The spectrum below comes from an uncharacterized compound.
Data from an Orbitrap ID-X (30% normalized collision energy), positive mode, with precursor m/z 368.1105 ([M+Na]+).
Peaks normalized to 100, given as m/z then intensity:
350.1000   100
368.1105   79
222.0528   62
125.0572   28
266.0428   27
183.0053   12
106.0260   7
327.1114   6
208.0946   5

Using [M+Na]+, the arithmetic 368.1105 - 22.9892 gives 345.1213 Da for M.
Formula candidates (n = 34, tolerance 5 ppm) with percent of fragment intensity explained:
C14H15F4N5O 0.0 ppm, 87%
C18H19NO6 +0.1 ppm, 97%
C9H21FN5O6P -0.2 ppm, 93%
C10H21ClFN5O5 -0.7 ppm, 93%
C10H23N3O8S +2.0 ppm, 93%
Formula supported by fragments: C18H19NO6, +0.1 ppm, RDBE 10.
Assigned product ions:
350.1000 C18H17NNaO5+, loss of water (H2O)
327.1114 C18H17NO5+, loss of H2NaO
266.0428 C13H9NNaO4+, loss of C5H10O2
222.0528 C12H9NNaO2+, loss of C6H10O4
183.0053 C9H4NaO3+, loss of C9H15NO3
125.0572 C5H10NaO2+, loss of C13H9NO4
106.0260 C4H5NNaO+, loss of C14H14O5
Answer: C18H19NO6, CC1=C(C(=O)OCC2CCCO2)C2(O)C(=O)c3ccccc3C2(O)N1
